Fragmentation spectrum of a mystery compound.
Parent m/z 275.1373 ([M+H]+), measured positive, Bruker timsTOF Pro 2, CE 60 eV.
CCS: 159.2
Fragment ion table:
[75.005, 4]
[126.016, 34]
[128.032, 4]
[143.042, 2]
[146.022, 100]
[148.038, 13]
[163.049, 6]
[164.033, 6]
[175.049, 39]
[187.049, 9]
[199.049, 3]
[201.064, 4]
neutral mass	274.1293
precursor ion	C13H18F3N2O+
fragments	187.049 C8H6F3N2+; 175.049 C7H6F3N2+; 163.049 C6H6F3N2+; 148.038 C6H5F3N+; 146.022 C6H3F3N+
formula	C13H17F3N2O
rdbe	5
groups	alcohol, aniline nitrogen, pyridine, piperidine, trifluoromethyl
smiles	CC1CCC(CO)CN1c1ccc(C(F)(F)F)cn1
